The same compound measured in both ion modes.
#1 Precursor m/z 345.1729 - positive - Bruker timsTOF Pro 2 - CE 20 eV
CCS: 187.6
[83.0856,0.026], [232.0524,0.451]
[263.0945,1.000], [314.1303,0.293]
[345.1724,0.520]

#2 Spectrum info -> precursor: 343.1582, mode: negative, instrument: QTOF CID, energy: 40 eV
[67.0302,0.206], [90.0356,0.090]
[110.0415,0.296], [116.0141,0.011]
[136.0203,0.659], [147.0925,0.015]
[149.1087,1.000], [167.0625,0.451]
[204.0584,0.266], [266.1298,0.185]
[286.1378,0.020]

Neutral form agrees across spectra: 344.1656 from 345.1729 as [M+H]+; 344.1655 from 343.1582 as [M-H]-.
1. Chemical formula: C18H21FN4O2
2. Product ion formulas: from the [M+H]+ precursor, 314.1303 C17H17FN3O2+, 263.0945 C12H12FN4O2+, 232.0524 C11H7FN3O2+
3. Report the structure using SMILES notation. c1(NC(=O)c2cnn(C3CCCCC3)c2)ccc(F)c(C(=O)NC)c1
